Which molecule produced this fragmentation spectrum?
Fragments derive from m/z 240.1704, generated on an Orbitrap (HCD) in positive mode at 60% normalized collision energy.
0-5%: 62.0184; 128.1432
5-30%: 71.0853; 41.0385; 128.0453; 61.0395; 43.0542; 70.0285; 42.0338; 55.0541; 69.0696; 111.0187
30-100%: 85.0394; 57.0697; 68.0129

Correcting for [M+H]+, the parent compound comes out at 240.1704 - 1.0073 = 239.1631 Da.
2 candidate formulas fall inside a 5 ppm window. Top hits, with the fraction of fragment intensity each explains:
C12H21N3O2 -1.1 ppm, 99%
C7H22ClN7 +2.5 ppm, 31%
The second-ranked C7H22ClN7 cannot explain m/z 85.0394, whereas C12H21N3O2 assigns it as C3H5N2O+.
Top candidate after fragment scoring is C12H21N3O2 at -1.1 ppm with RDBE 4.
Fragment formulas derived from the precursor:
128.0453 C4H6N3O2+, loss of C8H16
85.0394 C3H5N2O+, loss of C9H17NO
71.0853 C5H11+, loss of C7H11N3O2
69.0696 C5H9+, loss of C7H13N3O2
57.0697 C4H9+, loss of C8H13N3O2; butyl cation
55.0541 C4H7+, loss of C8H15N3O2
43.0542 C3H7+, loss of C9H15N3O2
42.0338 C2H4N+, loss of C10H18N2O2
41.0385 C3H5+, loss of C9H17N3O2
Answer: C12H21N3O2, CCCCCCCCNc1cc(=O)[nH]c(=O)[nH]1
